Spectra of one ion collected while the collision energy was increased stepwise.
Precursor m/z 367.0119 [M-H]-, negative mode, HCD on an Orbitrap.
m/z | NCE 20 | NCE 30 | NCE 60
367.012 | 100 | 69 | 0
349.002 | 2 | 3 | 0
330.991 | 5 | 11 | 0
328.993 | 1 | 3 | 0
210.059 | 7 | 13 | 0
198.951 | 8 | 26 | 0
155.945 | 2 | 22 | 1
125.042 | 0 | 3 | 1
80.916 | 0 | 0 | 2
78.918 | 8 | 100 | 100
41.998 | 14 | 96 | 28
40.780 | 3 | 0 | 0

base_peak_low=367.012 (C15H16BrN2O2S-); base_peak_high=78.918 (Br-)
{"formula": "C15H17BrN2O2S", "smiles": "O=C(NCCC(CCO)c1cccs1)c1cncc(Br)c1"}
